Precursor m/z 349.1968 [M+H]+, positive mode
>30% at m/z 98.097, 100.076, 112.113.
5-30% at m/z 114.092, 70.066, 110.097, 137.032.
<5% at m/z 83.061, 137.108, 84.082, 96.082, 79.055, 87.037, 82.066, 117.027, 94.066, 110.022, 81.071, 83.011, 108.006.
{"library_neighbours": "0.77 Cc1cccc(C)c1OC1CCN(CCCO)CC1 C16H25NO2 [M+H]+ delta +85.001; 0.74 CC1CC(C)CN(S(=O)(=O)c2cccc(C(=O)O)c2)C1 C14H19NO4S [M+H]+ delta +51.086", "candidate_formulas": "C14H23F3N6O (+2.8 ppm), C16H32N2O2S2 (-2.9 ppm), C19H28N2O2S (+6.8 ppm), C17H30FO4P (+8.5 ppm); 38 CHNOPSFCl formulas within 10 ppm", "formula": "C14H23F3N6O", "fragments": "137.108 C8H13N2+, 114.092 C6H12NO+, 112.113 C7H14N+, 110.097 C7H12N+, 100.076 C5H10NO+, 98.097 C6H12N+, 84.082 C5H10N+, 70.066 C4H8N+", "diagnostic_ions": "100.076 = methylene-morpholinium, 84.082 = tetrahydropyridinium (piperidine type)", "smiles": "FC(F)(F)Cn1nnnc1CN1CCCCC1CN1CCOCC1", "instrument": "Bruker timsTOF Pro 2", "collision_energy": "60 eV", "ccs": "173.9"}
